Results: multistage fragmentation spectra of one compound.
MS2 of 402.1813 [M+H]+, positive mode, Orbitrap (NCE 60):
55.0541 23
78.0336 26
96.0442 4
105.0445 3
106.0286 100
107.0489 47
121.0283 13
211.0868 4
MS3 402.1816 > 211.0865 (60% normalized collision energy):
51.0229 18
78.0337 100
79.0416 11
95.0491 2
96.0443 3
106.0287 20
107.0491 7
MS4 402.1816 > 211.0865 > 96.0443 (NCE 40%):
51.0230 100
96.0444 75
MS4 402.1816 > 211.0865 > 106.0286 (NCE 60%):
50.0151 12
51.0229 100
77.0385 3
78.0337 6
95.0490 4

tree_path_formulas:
C24H24N3O3+ -(C11H13NO2)-> C13H11N2O+ -(C7H7N)-> C6H4NO+
1. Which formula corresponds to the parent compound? C24H23N3O3
2. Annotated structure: O=C(Nc1ccc(CNC(=O)c2ccccc2OCC2CC2)cc1)c1ccncc1
